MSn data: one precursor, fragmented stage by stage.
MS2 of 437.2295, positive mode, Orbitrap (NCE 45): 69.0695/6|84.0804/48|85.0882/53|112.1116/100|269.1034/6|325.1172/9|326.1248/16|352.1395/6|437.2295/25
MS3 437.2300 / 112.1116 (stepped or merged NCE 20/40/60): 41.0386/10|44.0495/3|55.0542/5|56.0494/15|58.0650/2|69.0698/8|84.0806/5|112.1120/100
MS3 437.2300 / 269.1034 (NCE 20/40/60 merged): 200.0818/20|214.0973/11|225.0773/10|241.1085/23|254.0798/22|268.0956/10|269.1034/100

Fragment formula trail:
C23H29N6O3+, minus C16H15N5O3 gives C7H14N+
1. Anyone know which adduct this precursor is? [M+H]+
2. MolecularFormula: C23H28N6O3
3. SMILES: Cc1cn2c3c(=O)n(C)c(=O)n(C)c3nc2n1-c1ccc(OCCN2CCCCC2)cc1
